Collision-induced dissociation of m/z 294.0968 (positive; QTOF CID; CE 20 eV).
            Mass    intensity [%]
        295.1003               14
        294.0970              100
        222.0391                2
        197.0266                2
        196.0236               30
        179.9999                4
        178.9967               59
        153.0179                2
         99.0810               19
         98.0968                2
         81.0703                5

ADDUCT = [M+H]+
CANDIDATE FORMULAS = C9H16ClN5O4 (+1.5 ppm), C15H16FNO2S (+3.2 ppm), C12H12FN5O3 (-9.9 ppm); 37 CHNOPSFCl formulas within 10 ppm
FORMULA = C15H16FNO2S
FRAGMENTS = 196.0236 C9H7FNOS+, 178.9967 C9H4FOS+, 99.0810 C6H11O+
SMILES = CC(NC(=O)c1cc2c(F)cccc2s1)C1CCCO1
